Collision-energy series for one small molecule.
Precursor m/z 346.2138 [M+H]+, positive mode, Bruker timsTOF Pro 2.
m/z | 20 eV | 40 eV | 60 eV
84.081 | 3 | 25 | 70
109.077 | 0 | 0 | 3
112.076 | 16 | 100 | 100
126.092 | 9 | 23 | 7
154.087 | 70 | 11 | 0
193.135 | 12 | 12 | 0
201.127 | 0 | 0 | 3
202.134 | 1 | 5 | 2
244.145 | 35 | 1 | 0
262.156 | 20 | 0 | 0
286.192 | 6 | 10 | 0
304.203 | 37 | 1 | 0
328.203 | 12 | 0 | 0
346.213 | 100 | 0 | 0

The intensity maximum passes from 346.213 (C19H28N3O3+) at low energy to 112.076 (C6H10NO+) at high energy.
Which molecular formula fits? C19H27N3O3. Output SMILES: CC(=O)N1CCCC(C(=O)Nc2cccc(NC(=O)C(C)(C)C)c2)C1.
